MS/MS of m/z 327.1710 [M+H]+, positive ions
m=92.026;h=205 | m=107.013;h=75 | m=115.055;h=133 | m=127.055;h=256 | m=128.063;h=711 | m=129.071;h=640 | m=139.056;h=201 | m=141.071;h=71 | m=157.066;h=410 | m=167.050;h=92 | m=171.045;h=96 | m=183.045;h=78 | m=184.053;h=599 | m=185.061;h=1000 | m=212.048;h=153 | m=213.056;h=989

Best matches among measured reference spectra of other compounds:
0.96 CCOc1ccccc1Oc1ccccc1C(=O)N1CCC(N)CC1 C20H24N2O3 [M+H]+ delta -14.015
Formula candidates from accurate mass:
C19H22N2O3 (+2.1 ppm), C9H23FN8O2S (-3.5 ppm), C14H23ClN6O (+4.7 ppm), C15H28ClFO4 (-7.0 ppm); 39 CHNOPSFCl formulas within 10 ppm
What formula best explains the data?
C19H22N2O3
Major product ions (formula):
213.056 C13H9O3+, 185.061 C12H9O2+, 184.053 C12H8O2+, 171.045 C11H7O2+, 167.050 C12H7O+, 157.066 C11H9O+, 139.056 C11H7+, 92.026 C6H4O+
What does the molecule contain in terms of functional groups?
amide; primary amine; benzene ring; pyrrolidine
Give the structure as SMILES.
c1ccc(OCC)c(Oc2ccccc2C(=O)N2CCC(N)C2)c1
Instrument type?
Bruker timsTOF Pro 2
Energy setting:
60 eV
Collision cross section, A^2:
175.3
